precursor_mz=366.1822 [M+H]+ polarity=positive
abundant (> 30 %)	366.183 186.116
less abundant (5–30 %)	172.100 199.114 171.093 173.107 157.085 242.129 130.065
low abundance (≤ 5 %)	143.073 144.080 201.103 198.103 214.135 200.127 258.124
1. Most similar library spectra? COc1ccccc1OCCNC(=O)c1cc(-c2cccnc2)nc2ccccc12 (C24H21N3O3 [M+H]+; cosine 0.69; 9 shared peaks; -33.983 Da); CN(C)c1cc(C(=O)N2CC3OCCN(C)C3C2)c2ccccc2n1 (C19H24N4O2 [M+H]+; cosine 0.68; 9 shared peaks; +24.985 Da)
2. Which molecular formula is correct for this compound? C21H23N3O3
3. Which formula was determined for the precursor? C21H24N3O3+
4. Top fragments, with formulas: 242.129 C14H16N3O+, 201.103 C12H13N2O+, 198.103 C12H12N3+, 186.116 C12H14N2+, 173.107 C11H13N2+, 172.100 C11H12N2+, 171.093 C11H11N2+, 130.065 C9H8N+
5. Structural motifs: amide, benzene ring, pyridine, morpholine, furan
6. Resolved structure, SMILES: Cc1ccc(C2COCCN2C(=O)c2cc(N(C)C)nc3ccccc23)o1
7. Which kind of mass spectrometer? Bruker timsTOF Pro 2
8. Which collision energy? stepped 20/40/60 eV
9. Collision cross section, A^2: 188.7
